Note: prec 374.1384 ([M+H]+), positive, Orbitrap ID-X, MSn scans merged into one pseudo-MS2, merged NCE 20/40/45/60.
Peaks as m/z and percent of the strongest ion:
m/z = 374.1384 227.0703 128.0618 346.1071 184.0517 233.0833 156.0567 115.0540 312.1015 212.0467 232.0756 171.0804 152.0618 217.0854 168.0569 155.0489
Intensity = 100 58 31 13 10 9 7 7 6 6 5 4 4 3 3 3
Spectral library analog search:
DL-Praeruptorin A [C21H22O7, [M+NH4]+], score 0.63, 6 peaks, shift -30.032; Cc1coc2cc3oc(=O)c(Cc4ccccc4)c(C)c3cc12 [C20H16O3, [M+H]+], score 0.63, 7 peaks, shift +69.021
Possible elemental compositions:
C23H19NO4 (-0.8 ppm), C18H20ClN5O2 (+1.5 ppm), C16H25ClN3O3P (-2.9 ppm); 47 CHNOPSFCl formulas within 5 ppm
Elemental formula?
C23H19NO4
Which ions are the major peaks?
346.1071 C21H16NO4+; 312.1015 C21H14NO2+; 233.0833 C16H11NO+; 232.0756 C16H10NO+; 227.0703 C14H11O3+; 212.0467 C13H8O3+; 184.0517 C12H8O2+; 156.0567 C11H8O+
Resolved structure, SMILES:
CCc1ccccc1N1C(=O)c2ccc(Oc3ccccc3OC)cc2C1=O
